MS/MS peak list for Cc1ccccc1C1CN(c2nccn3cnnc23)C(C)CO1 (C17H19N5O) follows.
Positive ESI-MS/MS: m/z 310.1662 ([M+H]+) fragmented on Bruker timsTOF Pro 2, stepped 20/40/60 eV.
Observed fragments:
msms = [
    (91.055, 9, "C7H7+"),
    (115.055, 19, "C9H7+"),
    (117.071, 10, "C9H9+"),
    (121.052, 9, "C5H5N4+"),
    (135.065, 9),
    (136.063, 13, "C5H6N5+"),
    (142.067, 6, "C10H8N+"),
    (176.094, 63, "C8H10N5+"),
    (183.091, 16),
    (225.114, 30),
    (252.125, 87, "C14H14N5+"),
    (310.167, 100, "C17H20N5O+")
]
